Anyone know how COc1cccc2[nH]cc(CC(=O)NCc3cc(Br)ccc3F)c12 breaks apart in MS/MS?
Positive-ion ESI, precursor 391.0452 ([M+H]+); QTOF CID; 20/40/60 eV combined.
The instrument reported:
strong (>30%): 130.066 160.077
medium (5-30%): 132.081 186.956 [C7H5BrF+] 203.983 [C7H8BrFN+] 391.046 [C18H17BrFN2O2+]
CCS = 182.2
